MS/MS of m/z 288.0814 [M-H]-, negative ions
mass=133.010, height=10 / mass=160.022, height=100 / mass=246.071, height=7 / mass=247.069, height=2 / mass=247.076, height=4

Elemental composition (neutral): C14H15N3O2S. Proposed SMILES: C(CNC(C)=O)NC(=O)c1ccc(-c2cscn2)cc1. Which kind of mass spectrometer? Bruker timsTOF Pro 2. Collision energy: 40 eV. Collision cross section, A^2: 174.0.
